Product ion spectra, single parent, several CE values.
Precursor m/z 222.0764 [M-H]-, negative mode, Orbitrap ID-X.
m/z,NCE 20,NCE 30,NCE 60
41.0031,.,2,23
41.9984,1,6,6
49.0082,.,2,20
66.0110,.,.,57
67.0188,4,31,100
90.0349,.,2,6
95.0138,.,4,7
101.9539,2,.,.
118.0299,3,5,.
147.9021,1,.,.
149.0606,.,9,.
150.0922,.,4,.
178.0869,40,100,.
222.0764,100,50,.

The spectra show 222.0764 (C11H12NO4-) as the strongest signal at low energy, with 67.0188 (C4H3O-) taking its place at high energy.
fragments	178.0869 C10H12NO2-, 67.0188 C4H3O-, 66.0110 C4H2O-, 49.0082 C4H-, 41.0031 C2HO-
formula	C11H13NO4
smiles	O=C(O)C1CCN(C(=O)c2ccco2)CC1
